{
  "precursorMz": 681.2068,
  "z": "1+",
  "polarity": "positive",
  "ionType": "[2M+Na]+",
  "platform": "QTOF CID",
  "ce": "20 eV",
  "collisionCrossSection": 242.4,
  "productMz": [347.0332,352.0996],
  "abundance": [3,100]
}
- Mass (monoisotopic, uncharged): 329.1097
- Give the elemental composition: C15H20FNO4S
